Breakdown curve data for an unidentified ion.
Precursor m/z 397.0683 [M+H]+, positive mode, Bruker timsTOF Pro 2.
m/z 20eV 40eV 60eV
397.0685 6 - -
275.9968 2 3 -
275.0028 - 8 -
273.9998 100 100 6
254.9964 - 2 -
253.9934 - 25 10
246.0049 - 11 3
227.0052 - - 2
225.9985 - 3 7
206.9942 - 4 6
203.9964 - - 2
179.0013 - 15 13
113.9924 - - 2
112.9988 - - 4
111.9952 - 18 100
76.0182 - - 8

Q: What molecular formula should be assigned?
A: C17H12ClF3N4O2
Q: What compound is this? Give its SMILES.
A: c1ccnc(-n2ncc(C(=O)Nc3ccccc3OC)c2C(F)(F)F)c1Cl
